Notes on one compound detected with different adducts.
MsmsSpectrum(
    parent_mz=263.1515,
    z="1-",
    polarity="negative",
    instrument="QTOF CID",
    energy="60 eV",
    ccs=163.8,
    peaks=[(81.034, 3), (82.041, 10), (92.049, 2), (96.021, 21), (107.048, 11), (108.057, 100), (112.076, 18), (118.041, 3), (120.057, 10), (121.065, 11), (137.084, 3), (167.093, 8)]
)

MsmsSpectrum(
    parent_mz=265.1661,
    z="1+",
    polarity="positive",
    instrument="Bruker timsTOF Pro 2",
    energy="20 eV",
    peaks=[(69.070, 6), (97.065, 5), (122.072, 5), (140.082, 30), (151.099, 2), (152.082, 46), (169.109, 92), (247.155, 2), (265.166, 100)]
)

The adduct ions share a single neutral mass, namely 264.1588 from 263.1515 as [M-H]-; 264.1588 from 265.1661 as [M+H]+.
- Formula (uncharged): C13H20N4O2
- Which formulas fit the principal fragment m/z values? from the [M+H]+ precursor, 169.109 C7H13N4O+; 152.082 C7H10N3O+; 140.082 C6H10N3O+; 97.065 C6H9O+; 69.070 C5H9+
- Molecular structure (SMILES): O=C(NCC1CCOC1c1ncn[nH]1)C1CCCC1
